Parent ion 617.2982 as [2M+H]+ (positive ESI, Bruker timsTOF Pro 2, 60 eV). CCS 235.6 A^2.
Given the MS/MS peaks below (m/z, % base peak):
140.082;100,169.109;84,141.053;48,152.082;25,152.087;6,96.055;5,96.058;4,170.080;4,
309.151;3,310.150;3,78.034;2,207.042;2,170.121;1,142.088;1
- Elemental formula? C15H18F2N4O
- Assign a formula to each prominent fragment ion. 169.109 C7H13N4O+; 152.082 C7H10N3O+; 140.082 C6H10N3O+
- Give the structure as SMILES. CC(NCc1nnc2n1CCOCC2)c1ccc(F)cc1F
